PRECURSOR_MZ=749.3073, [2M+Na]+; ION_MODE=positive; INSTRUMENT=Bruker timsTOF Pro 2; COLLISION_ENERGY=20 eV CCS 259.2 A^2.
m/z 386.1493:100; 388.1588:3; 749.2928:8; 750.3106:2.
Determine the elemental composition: C21H21N3O3. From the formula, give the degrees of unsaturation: 13.
